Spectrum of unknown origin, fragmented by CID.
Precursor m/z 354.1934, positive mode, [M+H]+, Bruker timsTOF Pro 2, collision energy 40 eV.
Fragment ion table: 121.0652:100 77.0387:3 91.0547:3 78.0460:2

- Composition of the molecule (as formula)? C19H23N5O2
- SMILES: c1(NC(=O)N2CCC(C)(C#N)CC2)ccn(Cc2ccc(OC)cc2)n1
